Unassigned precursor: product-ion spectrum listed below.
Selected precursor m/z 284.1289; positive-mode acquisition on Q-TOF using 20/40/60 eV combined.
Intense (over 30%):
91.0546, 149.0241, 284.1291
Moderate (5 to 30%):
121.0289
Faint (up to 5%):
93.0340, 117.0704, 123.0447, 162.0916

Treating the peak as [M+H]+ leaves a neutral of 284.1289 - 1.0073 = 283.1216 Da.
24 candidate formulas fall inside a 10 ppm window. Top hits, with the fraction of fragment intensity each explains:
C14H18FNO4 -1.3 ppm, 100%
C17H17NO3 +2.8 ppm, 100%
C14H21NO3S -9.2 ppm, 100%
Candidate C17H17NO3 preferred (+2.8 ppm, RDBE 10); candidates such as C14H18FNO4 achieve the same coverage only with more heteroatom kinds.
Fragments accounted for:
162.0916 C10H12NO+, loss of C7H6O2
149.0241 C8H5O3+, loss of C9H13N
121.0289 C7H5O2+, loss of C10H13NO
117.0704 C9H9+, loss of C8H9NO3
91.0546 C7H7+, loss of C10H11NO3; benzyl/tropylium
Substructure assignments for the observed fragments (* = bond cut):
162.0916 *C(=O)NCCCc1ccccc1
149.0241 *C(=O)c1ccc2c(c1)OCO2
121.0289 *c1ccc2c(c1)OCO2
117.0704 *CCCc1ccccc1
The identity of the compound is O=C(NCCCc1ccccc1)c1ccc2c(c1)OCO2, formula C17H17NO3.
